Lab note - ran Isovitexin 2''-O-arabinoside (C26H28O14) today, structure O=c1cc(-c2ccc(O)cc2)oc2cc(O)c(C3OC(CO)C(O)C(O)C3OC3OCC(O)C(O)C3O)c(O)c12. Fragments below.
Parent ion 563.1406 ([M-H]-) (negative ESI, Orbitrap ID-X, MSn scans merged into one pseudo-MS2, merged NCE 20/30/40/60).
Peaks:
+ [up to 5%]: 283.0599 [C16H11O5-], 83.0138 [C4H3O2-]. ++ [5 to 30%]: 131.0139 [C8H3O2-], 413.0858 [C21H17O9-], 59.0135 [C2H3O2-], 209.0449, 89.0242 [C3H5O3-], 103.0189, 71.0135 [C3H3O2-], 563.1395 [C26H27O14-], 173.0242 [C10H5O3-], 311.0544 [C17H11O6-], 341.0642 [C18H13O7-]. +++ [over 30%]: 293.0441 [C17H9O5-], 175.0035 [C9H3O4-], 117.0346.
